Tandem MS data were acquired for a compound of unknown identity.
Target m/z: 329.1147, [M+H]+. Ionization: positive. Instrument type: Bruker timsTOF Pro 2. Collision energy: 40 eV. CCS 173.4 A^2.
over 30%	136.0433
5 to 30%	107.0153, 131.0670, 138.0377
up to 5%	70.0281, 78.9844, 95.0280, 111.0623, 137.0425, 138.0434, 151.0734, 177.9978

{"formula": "C12H19F3N2O3S", "smiles": "C1CN(C(=O)NC2CCCC(C(F)(F)F)C2)CCS1(=O)=O"}
